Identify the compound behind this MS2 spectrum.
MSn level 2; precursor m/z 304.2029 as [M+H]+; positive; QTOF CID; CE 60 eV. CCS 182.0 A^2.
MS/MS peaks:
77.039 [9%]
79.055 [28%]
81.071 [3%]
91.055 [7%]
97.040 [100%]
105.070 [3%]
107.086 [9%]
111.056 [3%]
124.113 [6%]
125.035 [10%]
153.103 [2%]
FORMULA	C17H25N3O2
SMILES	CC(C)Cn1[nH]c(CC(=O)NC2C3C4CCC(C4)C23)cc1=O
